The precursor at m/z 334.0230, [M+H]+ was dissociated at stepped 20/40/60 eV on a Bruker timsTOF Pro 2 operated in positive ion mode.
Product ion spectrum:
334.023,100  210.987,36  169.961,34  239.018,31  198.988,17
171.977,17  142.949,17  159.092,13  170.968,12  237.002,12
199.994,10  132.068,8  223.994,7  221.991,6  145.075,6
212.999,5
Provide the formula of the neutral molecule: C11H16BrN3O2S. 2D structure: Cc1nc(N2CCC(NS(C)(=O)=O)C2)ccc1Br.
